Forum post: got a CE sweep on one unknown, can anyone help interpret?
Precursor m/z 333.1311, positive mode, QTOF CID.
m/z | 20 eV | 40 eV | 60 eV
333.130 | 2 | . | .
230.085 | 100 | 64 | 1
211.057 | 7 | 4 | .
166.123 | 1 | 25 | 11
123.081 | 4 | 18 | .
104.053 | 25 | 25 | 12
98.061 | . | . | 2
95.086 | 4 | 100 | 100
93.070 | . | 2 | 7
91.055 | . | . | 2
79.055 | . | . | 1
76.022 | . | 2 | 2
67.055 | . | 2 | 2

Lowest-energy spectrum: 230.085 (C10H16NO3S+) on top. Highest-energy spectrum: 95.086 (C7H11+) on top.
Question: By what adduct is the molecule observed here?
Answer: [M+H]+
Question: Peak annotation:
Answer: 230.085 C10H16NO3S+, 166.123 C10H16NO+, 123.081 C8H11O+, 104.053 C4H10NS+, 95.086 C7H11+
Question: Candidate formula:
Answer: C14H24N2O3S2
Question: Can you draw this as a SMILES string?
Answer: O=C(NCCS(=O)(=O)N1CCSCC1)C1CC2CCC1C2
